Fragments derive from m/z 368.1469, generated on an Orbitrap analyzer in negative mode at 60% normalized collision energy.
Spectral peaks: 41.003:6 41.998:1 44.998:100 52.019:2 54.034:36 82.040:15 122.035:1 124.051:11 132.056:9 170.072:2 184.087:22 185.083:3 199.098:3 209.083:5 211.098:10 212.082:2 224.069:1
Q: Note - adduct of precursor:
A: [M+HCOO]-
Q: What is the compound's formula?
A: C16H17N7O
Q: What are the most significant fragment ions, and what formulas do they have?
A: 211.098 C12H11N4-, 209.083 C12H9N4-, 184.087 C11H10N3-, 132.056 C7H6N3-, 124.051 C5H6N3O-, 82.040 C3H4N3-, 54.034 C3H4N-, 41.003 C2HO-
Q: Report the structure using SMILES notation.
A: Cc1cc(N2CC(O)(c3cnnn3C)C2)nc(-c2ccccn2)n1
